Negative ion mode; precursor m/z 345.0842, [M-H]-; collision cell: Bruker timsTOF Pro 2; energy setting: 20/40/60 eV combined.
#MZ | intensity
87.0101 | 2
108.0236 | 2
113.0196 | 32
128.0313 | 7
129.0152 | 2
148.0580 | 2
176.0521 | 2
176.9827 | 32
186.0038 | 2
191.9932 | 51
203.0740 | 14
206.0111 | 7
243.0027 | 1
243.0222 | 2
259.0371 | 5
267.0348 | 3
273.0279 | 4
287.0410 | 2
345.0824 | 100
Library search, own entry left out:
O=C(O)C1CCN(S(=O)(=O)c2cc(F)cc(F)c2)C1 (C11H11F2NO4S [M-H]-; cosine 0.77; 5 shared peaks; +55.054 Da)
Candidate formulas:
C13H16F2N4O3S (+1.0 ppm), C10H15ClN8O4 (+2.9 ppm), C13H19FN4O2S2 (-5.4 ppm), C14H15N6O3P (-8.2 ppm); 101 CHNOPSFCl formulas within 10 ppm
What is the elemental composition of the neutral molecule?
C13H16F2N4O3S
Calculate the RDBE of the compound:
7
Identify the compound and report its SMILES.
S(=O)(=O)(NCc1cn(CC(O)CC)nn1)c1ccc(F)c(F)c1
Assigned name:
3,4-difluoro-N-{[1-(2-hydroxybutyl)-1H-1,2,3-triazol-4-yl]methyl}benzene-1-sulfonamide
